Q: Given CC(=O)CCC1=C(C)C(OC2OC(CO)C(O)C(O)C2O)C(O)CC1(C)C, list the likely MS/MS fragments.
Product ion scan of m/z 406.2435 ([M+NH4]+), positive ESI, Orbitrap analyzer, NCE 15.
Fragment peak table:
191.1434 1.00 "C13H19O+"
209.1541 0.84 "C13H21O2+"
133.1014 0.42 "C10H13+"
371.2066 0.29 "C19H31O7+"
173.1330 0.29 "C13H17+"
151.1120 0.19 "C10H15O+"
227.1645 0.06 "C13H23O3+"
145.0498 0.04 "C6H9O4+"
95.0856 0.04 "C7H11+"
163.1481 0.03 "C12H19+"
163.0607 0.02 "C6H11O5+"
